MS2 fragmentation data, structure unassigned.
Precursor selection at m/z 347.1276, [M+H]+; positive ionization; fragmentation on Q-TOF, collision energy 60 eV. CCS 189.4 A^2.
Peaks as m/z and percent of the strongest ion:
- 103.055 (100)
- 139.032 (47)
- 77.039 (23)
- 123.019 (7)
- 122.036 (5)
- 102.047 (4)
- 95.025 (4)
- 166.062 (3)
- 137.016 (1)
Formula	C17H19ClN4O2
Smiles	CC(c1ccc(Cl)cc1)N1CCN(C(=O)c2ccc(=O)[nH]n2)CC1
Name	6-{4-[1-(4-chlorophenyl)ethyl]piperazine-1-carbonyl}-2,3-dihydropyridazin-3-one
